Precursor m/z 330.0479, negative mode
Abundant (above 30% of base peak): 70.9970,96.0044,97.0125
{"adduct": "[M-H]-", "formula": "C16H14ClN3OS", "precursor_ion": "C16H13ClN3OS-", "rdbe": "11", "smiles": "Cc1cc(NC(=O)c2sccc2C)n(-c2cccc(Cl)c2)n1", "instrument": "Bruker timsTOF Pro 2", "collision_energy": "60 eV", "ccs": "177.4"}
